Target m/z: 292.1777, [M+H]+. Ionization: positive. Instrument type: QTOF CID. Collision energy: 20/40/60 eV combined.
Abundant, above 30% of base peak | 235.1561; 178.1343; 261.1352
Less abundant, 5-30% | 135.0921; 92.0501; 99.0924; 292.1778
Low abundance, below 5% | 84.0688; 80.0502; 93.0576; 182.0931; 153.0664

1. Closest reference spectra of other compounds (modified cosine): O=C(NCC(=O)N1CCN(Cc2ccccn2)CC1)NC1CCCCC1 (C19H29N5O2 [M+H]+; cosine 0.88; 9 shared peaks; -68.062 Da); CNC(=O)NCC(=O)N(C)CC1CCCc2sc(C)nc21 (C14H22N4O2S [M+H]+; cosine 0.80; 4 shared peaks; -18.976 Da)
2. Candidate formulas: C14H21N5O2 (+3.1 ppm), C9H21F4N5O (+7.6 ppm), C13H25NO6 (+7.7 ppm); 10 CHNOPSFCl formulas within 10 ppm
3. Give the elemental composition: C14H21N5O2
4. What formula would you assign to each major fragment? 261.1352 C13H17N4O2+; 235.1561 C12H19N4O+; 178.1343 C10H16N3+
5. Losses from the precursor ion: CH5N (methylamine) to 261.1352
6. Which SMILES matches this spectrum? c1(CN2CCN(C(=O)CNC(=O)NC)CC2)ccccn1
